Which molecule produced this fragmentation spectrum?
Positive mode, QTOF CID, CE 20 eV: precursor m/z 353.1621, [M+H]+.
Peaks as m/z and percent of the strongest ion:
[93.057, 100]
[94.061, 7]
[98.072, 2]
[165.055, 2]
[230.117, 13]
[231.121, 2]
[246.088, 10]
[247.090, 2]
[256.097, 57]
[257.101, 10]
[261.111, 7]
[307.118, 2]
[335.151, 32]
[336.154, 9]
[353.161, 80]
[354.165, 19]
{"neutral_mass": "352.1535", "precursor_ion": "C19H21N4O3+", "fragments": "335.151 C19H19N4O2+; 261.111 C16H13N4+; 256.097 C15H14NO3+; 246.088 C12H12N3O3+; 230.117 C14H16NO2+; 93.057 C6H7N+", "neutral_losses": "H2O (water) to 335.151", "formula": "C19H20N4O3", "rdbe": "12", "groups": "amide, benzene ring, pyridine, pyrazole", "smiles": "O(Cc1ccncc1)c1ccc(C(=O)Nc2ccn(C)n2)cc1OCC", "name": "3-ethoxy-N-(1-methyl-1H-pyrazol-3-yl)-4-[(pyridin-4-yl)methoxy]benzamide"}
